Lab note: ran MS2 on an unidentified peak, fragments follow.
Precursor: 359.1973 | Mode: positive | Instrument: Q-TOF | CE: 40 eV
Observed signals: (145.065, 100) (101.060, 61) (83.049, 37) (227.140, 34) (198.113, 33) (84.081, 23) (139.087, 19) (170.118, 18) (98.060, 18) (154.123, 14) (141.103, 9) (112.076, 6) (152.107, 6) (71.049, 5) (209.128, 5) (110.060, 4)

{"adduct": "[M+H]+", "formula": "C20H26N2O4", "rdbe": "9", "smiles": "Cc1oc2ccccc2c1CNC(=O)N1CC(C)(C)OC2(CCOC2)C1"}
